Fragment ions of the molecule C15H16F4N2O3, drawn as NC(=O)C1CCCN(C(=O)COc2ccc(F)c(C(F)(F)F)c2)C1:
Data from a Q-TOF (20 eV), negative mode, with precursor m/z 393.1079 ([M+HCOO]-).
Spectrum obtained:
| m/z | rel. int. | ion |
|---|---|---|
| 127.0867 | 2 | C6H11N2O- |
| 179.0124 | 100 | C7H3F4O- |
| 219.0076 | 14 | C9H3F4O2- |
| 347.1019 | 32 | C15H15F4N2O3- |
| 393.1074 | 11 |  |
Collision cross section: 184.3
